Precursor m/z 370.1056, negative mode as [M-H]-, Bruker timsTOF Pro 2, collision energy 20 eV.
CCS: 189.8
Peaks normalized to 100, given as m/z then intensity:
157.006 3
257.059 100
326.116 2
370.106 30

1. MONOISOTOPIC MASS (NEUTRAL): 371.1136
2. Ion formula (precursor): C17H21ClNO6-
3. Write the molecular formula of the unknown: C17H22ClNO6
4. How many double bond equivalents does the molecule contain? 7
5. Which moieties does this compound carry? carboxylic acid, amide, methoxy, benzene ring, morpholine, aryl chloride
6. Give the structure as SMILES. COc1cc(C(=O)N2CCOCC2C(=O)O)cc(Cl)c1OCC(C)C
